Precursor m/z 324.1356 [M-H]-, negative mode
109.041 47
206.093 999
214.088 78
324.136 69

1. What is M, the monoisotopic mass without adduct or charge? 325.1426
2. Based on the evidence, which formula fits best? C18H19N3O3
3. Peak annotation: 214.088 C13H12NO2-; 206.093 C10H12N3O2-; 109.041 C5H5N2O-
4. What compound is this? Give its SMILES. O=C(Nc1ncccc1O)C1CCCN1C(=O)Cc1ccccc1
5. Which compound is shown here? N-(3-hydroxypyridin-2-yl)-1-(2-phenylacetyl)pyrrolidine-2-carboxamide
6. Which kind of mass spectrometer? Bruker timsTOF Pro 2
7. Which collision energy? 20 eV
8. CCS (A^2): 176.0
